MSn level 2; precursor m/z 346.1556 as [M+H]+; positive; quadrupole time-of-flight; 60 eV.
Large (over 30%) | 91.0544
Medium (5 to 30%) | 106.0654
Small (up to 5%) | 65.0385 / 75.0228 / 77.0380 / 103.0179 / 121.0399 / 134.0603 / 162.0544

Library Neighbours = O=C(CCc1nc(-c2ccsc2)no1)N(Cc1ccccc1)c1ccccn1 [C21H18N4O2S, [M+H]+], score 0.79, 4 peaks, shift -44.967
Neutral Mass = 345.1477
Formula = C21H19N3O2
Fragments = 121.0399 C6H5N2O+; 106.0654 C7H8N+; 103.0179 C7H3O+; 91.0544 C7H7+
Smiles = CNC(=O)c1cccc(C(=O)N(Cc2ccccc2)c2ccncc2)c1
